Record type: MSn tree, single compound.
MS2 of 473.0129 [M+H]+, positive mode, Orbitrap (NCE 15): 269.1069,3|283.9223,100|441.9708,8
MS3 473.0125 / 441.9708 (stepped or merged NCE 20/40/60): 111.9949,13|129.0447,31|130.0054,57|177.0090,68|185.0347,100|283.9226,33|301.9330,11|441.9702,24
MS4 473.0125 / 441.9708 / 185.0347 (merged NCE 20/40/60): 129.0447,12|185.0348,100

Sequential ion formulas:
C19H15BrClN6O2+, minus CH5N gives C18H10BrClN5O2+, minus C8H5BrClN3 gives C10H5N2O2+
formula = C19H14BrClN6O2
smiles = CNC(=O)c1cc(C#N)cc(C)c1NC(=O)c1cc(Br)nn1-c1ncccc1Cl
name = Cyantraniliprole
